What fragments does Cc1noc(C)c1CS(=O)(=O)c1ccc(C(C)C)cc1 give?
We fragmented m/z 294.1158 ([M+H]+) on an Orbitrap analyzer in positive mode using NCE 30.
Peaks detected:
# DOMINANT, > 30 %
68.0491,82.0647,83.0725,110.0596,294.1162
# INTERMEDIATE, 5–30 %
79.0208,111.0674,126.0545,137.0958,167.0521,183.0471
